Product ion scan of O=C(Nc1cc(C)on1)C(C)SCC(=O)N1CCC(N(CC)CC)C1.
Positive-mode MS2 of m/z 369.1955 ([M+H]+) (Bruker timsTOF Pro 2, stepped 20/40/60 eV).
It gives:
• (369.196,999) C17H29N4O3S+
• (243.153,562) C12H23N2OS+
• (271.148,221) C13H23N2O2S+
• (70.065,209) C4H8N+
• (215.122,188) C10H19N2OS+
• (170.064,143) C8H12NOS+
• (96.081,103) C6H10N+
• (126.128,62) C8H16N+
• (141.139,61) C8H17N2+
• (113.108,55) C6H13N2+
• (112.112,54) C7H14N+
• (99.056,53) C4H7N2O+
• (100.112,42) C6H14N+
• (139.123,41) C8H15N2+
• (245.151,40)
• (68.050,40) C4H6N+
• (86.097,34) C5H12N+
• (172.075,34)
• (143.155,34) C8H19N2+
